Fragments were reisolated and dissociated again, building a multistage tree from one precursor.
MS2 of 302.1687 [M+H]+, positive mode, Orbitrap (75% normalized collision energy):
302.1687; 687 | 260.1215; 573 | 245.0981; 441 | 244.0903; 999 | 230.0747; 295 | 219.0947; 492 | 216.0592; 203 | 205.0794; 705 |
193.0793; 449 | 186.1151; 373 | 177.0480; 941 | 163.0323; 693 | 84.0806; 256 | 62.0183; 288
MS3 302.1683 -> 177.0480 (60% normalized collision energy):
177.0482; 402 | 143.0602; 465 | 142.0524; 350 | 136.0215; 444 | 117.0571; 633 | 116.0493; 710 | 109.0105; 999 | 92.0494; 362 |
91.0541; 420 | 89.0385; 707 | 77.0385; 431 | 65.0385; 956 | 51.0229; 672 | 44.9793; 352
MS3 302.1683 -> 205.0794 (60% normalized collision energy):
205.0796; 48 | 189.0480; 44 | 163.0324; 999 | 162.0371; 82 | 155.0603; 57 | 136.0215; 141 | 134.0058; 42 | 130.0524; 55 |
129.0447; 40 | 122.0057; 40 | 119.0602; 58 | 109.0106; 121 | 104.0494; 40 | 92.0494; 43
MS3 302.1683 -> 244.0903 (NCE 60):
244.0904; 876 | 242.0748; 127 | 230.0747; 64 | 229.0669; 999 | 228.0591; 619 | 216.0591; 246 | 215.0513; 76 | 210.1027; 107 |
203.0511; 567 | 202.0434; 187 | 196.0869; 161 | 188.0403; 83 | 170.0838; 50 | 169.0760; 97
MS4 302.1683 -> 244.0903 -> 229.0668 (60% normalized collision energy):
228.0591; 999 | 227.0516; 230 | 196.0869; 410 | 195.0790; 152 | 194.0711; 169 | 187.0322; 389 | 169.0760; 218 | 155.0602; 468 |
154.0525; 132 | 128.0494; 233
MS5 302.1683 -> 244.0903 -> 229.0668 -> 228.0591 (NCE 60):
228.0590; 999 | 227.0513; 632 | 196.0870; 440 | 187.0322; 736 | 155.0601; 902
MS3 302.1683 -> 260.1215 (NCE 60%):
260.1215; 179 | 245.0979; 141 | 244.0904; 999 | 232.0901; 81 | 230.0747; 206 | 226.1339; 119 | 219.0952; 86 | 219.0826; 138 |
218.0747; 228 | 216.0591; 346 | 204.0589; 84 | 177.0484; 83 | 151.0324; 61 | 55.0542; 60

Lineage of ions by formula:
C17H24N3S+ -(C8H15N)-> C9H9N2S+
C17H24N3S+ -(C6H11N)-> C11H13N2S+
C17H24N3S+ -(C4H10)-> C13H14N3S+ -(CH3)-> C12H11N3S+ -(H)-> C12H10N3S+
C17H24N3S+ -(C3H6)-> C14H18N3S+
Formula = C17H23N3S
Smiles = Cc1nc(N2CCCCC2)c2c3c(sc2n1)CC(C)CC3
